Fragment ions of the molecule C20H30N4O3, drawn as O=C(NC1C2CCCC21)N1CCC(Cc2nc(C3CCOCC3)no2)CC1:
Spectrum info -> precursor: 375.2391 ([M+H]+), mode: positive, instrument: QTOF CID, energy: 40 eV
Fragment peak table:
| m/z | rel. int. | ion |
|---|---|---|
| 80.0494 | 5 | C5H6N+ |
| 81.0700 | 10 | C6H9+ |
| 82.0652 | 76 | C5H8N+ |
| 83.0492 | 85 | C5H7O+ |
| 97.0765 | 6 | C5H9N2+ |
| 99.0555 | 6 | C4H7N2O+ |
| 108.0448 | 5 | C6H6NO+ |
| 109.0764 | 5 | C6H9N2+ |
| 110.0605 | 87 | C6H8NO+ |
| 124.0763 | 4 | C7H10NO+ |
| 125.0714 | 67 | C6H9N2O+ |
| 126.0918 | 68 | C7H12NO+ |
| 127.0871 | 100 | C6H11N2O+ |
| 152.0709 | 5 | C8H10NO2+ |
| 153.1025 | 5 | C8H13N2O+ |
| 154.0866 | 18 |  |
| 169.0974 | 16 | C8H13N2O2+ |
| 233.1291 | 8 | C13H17N2O2+ |
| 252.1713 | 33 | C13H22N3O2+ |
| 278.1499 | 15 | C14H20N3O3+ |
